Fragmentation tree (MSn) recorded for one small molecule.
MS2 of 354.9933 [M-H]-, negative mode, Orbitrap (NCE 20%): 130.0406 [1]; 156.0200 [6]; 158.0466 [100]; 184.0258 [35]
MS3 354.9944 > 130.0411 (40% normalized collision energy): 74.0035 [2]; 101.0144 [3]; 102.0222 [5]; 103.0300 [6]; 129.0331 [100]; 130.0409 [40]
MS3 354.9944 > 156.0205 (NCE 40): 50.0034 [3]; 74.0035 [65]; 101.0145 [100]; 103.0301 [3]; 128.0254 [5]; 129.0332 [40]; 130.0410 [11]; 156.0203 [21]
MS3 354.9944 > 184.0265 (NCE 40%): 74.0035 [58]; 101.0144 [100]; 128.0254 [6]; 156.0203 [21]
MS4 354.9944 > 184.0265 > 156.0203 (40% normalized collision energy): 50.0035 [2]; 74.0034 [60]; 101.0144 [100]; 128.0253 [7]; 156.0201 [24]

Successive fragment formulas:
C14H8BrN6O- -(C6H6BrN)-> C8H2N5O- -(N2)-> C8H2N3O-
- What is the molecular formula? C14H9BrN6O
- Inferred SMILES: [nH]1nc2c(C#N)ccc(NC(=O)Nc3ccccc3Br)c2n1
